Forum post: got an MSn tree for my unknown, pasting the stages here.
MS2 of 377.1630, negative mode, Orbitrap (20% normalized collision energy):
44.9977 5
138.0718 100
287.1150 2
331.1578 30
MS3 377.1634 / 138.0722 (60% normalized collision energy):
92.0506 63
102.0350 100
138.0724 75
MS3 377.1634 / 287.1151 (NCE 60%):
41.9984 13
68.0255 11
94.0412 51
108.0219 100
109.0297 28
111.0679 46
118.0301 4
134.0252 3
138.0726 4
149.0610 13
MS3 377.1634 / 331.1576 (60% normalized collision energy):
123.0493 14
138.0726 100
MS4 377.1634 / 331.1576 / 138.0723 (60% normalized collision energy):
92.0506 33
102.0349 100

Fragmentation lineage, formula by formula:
C18H22FN4O4-, minus C10H13N3O4 gives C8H9FN-
C18H22FN4O4-, minus CH2O2 gives C17H20FN4O2-, minus C9H11N3O2 gives C8H9FN-
1. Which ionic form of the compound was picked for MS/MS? [M+HCOO]-
2. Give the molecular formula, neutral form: C17H21FN4O2
3. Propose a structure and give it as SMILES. CCc1ccc(NC(=O)Nc2cnn(CC3CCCO3)c2)cc1F
